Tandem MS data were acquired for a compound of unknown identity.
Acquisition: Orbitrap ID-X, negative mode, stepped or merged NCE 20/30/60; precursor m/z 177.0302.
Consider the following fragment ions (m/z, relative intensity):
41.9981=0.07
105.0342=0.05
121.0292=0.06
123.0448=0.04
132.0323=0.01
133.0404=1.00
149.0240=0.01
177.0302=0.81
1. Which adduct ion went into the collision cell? [M-H]-
2. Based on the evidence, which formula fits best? C8H6N2O3
3. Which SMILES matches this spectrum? O=c1[nH][nH]c2ccc(C(=O)O)cc12
